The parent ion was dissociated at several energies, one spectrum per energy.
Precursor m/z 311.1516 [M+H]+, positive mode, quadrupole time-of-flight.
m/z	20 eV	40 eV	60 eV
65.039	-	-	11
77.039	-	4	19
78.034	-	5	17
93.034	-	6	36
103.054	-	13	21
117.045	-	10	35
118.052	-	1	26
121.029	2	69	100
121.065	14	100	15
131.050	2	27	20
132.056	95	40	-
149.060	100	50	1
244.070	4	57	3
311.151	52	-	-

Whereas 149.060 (C9H9O2+) is the most intense fragment under gentle conditions, 121.029 (C7H5O2+) prevails under harsh ones.
Formula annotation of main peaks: 149.060 C9H9O2+, 132.056 C7H6N3+, 131.050 C9H7O+, 121.065 C8H9O+, 121.029 C7H5O2+, 117.045 C7H5N2+, 103.054 C8H7+, 93.034 C6H5O+. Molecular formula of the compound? C17H18N4O2. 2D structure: CCOc1ccccc1C(=O)N(C)Cc1nnc2ccccn12.
